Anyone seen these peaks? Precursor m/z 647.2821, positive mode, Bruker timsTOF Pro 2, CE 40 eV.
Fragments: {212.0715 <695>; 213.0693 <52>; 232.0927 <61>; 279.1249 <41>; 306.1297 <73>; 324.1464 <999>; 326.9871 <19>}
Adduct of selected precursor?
[2M+H]+
Formula:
C17H17N5O2
Annotated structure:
Cc1nc(NC(=O)c2cccc(OCc3cccnc3)c2)nn1C
